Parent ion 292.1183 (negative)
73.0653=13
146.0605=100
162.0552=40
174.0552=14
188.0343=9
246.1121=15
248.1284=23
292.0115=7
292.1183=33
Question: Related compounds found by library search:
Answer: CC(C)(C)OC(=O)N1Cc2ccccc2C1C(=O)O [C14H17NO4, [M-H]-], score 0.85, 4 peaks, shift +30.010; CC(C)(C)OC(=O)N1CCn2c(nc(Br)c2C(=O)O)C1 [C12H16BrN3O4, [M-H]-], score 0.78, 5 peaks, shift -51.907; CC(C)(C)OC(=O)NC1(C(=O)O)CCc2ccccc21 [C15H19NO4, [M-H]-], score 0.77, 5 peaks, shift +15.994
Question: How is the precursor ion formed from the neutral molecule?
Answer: [M-H]-
Question: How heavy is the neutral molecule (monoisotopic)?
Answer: 293.1263
Question: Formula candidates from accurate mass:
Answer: C9H20N5O4P (+1.0 ppm), C13H21F2NO2S (-1.8 ppm), C16H20FNOS (+2.1 ppm), C15H19NO5 (-2.5 ppm), C11H15F4N5 (-2.7 ppm); 10 CHNOPSFCl formulas within 5 ppm
Question: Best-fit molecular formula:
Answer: C15H19NO5
Question: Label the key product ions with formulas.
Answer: 248.1284 C14H18NO3-, 246.1121 C14H16NO3-, 188.0343 C10H6NO3-, 174.0552 C10H8NO2-, 162.0552 C9H8NO2-, 146.0605 C9H8NO-, 73.0653 C4H9O-
Question: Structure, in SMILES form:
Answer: CC(C)(C)OC(=O)N1CCc2cc(O)ccc2C1C(=O)O
Question: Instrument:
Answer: Orbitrap ID-X
Question: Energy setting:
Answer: 15% (normalized)
